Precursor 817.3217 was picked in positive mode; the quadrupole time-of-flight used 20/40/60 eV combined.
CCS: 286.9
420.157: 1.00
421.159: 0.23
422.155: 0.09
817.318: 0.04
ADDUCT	[2M+Na]+
FORMULA	C21H24ClN5O
RDBE	12
